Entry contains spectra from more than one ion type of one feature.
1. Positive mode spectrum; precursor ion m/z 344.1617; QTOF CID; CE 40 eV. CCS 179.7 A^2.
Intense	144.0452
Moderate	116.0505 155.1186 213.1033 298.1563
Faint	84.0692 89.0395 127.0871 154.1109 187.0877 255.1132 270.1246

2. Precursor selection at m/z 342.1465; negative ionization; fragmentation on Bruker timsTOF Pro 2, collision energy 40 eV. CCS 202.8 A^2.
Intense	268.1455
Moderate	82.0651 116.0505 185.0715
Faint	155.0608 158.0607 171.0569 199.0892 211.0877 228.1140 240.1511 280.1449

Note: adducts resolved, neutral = 343.1544 from 344.1617 as [M+H]+, 343.1538 from 342.1465 as [M-H]-.
formula: C18H21N3O4
fragments: from the [M-H]- precursor, 268.1455 C16H18N3O-, 185.0715 C11H9N2O-, 116.0505 C8H6N-, 82.0651 C5H8N-
smiles: N#CCc1cccc(C(=O)N2CCN(C3(C(=O)O)CCOC3)CC2)c1
